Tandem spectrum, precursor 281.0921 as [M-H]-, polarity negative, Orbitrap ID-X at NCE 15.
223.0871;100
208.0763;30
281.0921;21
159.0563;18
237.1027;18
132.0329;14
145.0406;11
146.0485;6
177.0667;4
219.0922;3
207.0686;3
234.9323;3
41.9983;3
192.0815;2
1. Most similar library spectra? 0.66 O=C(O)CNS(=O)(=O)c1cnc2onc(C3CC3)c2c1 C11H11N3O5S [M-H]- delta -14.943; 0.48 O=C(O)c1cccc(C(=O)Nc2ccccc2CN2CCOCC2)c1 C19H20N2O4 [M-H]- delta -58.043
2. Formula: C16H14N2O3
3. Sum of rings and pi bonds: 11
4. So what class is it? Indazoles
5. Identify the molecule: bendazac
6. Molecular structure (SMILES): O=C(O)COc1nn(Cc2ccccc2)c2ccccc12
